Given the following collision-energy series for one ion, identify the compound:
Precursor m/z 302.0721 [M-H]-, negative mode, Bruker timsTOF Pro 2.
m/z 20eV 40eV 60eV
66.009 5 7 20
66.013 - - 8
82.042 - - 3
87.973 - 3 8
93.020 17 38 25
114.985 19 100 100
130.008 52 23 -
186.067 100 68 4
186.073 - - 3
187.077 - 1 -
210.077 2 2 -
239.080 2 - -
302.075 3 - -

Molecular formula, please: C13H13N5O2S. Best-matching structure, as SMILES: Cc1cccc(-c2noc(Cn3cnnc3S(C)=O)n2)c1. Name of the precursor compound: 5-[(3-methanesulfinyl-4H-1,2,4-triazol-4-yl)methyl]-3-(3-methylphenyl)-1,2,4-oxadiazole.
